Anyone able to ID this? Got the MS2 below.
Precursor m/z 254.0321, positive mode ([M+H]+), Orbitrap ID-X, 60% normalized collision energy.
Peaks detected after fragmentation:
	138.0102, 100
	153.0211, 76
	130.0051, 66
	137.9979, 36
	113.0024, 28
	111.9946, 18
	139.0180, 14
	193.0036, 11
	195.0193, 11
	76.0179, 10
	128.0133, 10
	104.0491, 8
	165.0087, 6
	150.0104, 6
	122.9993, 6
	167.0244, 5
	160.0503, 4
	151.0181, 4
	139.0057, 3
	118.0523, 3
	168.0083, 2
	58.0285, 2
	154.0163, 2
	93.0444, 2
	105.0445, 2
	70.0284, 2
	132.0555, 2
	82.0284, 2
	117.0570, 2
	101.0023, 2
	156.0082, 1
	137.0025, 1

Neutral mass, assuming [M+H]+: 254.0321 - 1.0073 = 253.0248 Da.
formula_candidates=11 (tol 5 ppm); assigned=C10H8ClN3O3; error=-2.4 ppm; rdbe=8
The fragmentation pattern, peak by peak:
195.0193 C8H6ClN3O+, loss of C2H3O2
193.0036 C8H4ClN3O+, loss of C2H5O2
160.0503 C8H6N3O+, loss of C2H3ClO2
111.9946 C5H3ClN+, loss of C5H6N2O3
76.0179 C5H2N+, loss of C5H7ClN2O3
Candidate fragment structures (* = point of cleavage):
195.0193 *Oc1cc(*)n(-c2ncccc2Cl)n1
193.0036 *Oc1cc(*)n(-c2ncccc2Cl)n1
111.9946 *c1ncccc1Cl
76.0179 *c1cccnc1*
Thus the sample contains 1-(3-chloropyridin-2-yl)-3-methoxy-1H-pyrazole-5-carboxylic acid (C10H8ClN3O3), drawn as COc1cc(C(=O)O)n(-c2ncccc2Cl)n1.
